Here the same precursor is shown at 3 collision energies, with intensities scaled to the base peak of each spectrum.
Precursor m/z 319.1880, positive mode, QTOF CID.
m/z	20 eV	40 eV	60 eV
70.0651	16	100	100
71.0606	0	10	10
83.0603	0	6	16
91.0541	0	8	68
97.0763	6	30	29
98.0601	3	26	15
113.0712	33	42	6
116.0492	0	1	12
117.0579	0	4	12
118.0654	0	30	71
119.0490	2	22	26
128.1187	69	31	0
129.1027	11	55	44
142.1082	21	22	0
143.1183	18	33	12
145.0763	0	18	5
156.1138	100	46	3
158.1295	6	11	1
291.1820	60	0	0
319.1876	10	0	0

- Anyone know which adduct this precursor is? [M+H]+
- Formula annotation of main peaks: 143.1183 C7H15N2O+; 142.1082 C5H12N5+; 129.1027 C6H13N2O+; 113.0712 C5H9N2O+; 98.0601 C5H8NO+; 97.0763 C5H9N2+; 91.0541 C7H7+; 83.0603 C4H7N2+
- What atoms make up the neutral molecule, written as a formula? C15H22N6O2
- Identity: N-[2-hydroxy-3-(methylamino)propyl]-N-methyl-2-[5-(4-methylphenyl)-2H-1,2,3,4-tetrazol-2-yl]acetamide
- Tentative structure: CNCC(O)CN(C)C(=O)Cn1nnc(-c2ccc(C)cc2)n1
